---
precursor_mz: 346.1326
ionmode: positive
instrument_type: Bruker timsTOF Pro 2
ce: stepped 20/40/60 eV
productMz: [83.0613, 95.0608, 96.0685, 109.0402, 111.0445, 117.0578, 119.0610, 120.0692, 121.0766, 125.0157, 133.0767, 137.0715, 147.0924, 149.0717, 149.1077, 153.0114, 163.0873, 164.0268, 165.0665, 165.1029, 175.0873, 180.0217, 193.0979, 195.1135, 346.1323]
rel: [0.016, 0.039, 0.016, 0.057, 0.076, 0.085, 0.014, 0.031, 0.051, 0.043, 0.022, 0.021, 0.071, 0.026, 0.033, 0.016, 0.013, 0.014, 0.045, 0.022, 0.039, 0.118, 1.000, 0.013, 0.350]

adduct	[M+H]+
neutral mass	345.1244
precursor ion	C18H21ClN3O2+
fragments	193.0979 C10H13N2O2+, 180.0217 C9H7ClNO+, 147.0924 C9H11N2+, 117.0578 C8H7N+, 111.0445 C6H7O2+
diagnostic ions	125.0157 = chlorobenzyl
formula	C18H20ClN3O2
rdbe	10
groups	amide; benzene ring; imidazole; aryl chloride
smiles	c1cc(Cl)cc2c1CN(C(=O)C1CCCOC1c1nccn1C)C2
